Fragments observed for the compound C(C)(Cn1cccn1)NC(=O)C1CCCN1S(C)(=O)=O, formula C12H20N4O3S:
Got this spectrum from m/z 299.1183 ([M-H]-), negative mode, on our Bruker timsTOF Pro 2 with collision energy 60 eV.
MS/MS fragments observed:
ions = [
    (63.963, 183),
    (67.031, 999),
    (78.988, 51),
    (94.000, 41)
]
